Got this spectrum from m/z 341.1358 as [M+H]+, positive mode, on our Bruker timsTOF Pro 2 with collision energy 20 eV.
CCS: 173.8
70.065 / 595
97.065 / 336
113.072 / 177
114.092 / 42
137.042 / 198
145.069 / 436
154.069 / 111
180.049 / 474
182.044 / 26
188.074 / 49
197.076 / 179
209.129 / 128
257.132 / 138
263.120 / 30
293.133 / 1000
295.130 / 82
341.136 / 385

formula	C16H24N2O2S2
groups	urea; thioether; pyrrolidine; thiophene
smiles	CSC1(CNC(=O)N2CCCC2c2cccs2)CCOCC1
